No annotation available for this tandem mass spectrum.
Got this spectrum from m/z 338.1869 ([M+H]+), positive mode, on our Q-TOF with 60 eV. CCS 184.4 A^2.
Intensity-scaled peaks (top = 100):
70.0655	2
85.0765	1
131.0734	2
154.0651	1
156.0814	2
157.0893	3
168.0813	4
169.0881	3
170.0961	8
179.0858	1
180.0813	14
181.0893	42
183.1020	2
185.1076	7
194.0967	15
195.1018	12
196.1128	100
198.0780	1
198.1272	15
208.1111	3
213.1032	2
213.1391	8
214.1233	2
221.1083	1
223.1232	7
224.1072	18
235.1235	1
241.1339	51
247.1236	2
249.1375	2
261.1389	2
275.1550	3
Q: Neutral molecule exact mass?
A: 337.1790
Q: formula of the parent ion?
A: C20H24N3O2+
Q: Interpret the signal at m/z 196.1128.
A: C14H14N+
Q: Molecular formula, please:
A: C20H23N3O2
Q: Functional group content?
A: amide; lactam; benzene ring; pyridine
Q: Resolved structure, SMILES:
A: Cc1ccc2nc3c(c(C(=O)NC4CCCNC4=O)c2c1)CCCC3
Q: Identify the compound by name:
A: 7-methyl-N-(2-oxopiperidin-3-yl)-1,2,3,4-tetrahydroacridine-9-carboxamide
